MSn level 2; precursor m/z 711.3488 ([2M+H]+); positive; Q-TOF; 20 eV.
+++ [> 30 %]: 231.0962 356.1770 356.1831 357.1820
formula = C20H25N3OS
precursor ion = C40H51N6O2S2+
fragments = 231.0962 C13H15N2S+
smiles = Cc1sc(NC(=O)CCC2CCNC2)nc1-c1ccc2c(c1)CCC2
